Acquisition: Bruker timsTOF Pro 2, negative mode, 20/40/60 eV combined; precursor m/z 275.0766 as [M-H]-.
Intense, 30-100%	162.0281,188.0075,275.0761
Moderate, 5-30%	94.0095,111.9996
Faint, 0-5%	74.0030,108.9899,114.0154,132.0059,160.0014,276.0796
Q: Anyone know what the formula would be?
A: C10H11F3N4O2
Q: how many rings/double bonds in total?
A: 6
Q: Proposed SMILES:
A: O=C(Nc1ccc(C(F)(F)F)nn1)N1CCOCC1
